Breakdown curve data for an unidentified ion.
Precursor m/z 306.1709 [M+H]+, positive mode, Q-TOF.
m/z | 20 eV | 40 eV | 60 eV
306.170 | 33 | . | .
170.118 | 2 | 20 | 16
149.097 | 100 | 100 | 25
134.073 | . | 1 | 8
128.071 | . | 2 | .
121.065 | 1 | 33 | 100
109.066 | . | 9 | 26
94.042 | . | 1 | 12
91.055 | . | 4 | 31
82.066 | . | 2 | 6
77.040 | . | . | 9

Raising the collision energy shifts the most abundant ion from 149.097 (C10H13O+) to 121.065 (C8H9O+).
Which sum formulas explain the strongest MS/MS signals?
170.118 C9H16NO2+, 149.097 C10H13O+, 121.065 C8H9O+, 109.066 C7H9O+, 94.042 C6H6O+, 91.055 C7H7+
Anyone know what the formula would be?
C17H23NO4
Any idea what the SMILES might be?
COc1ccc(C(C)(C)C(=O)N2CCC(C(=O)O)CC2)cc1
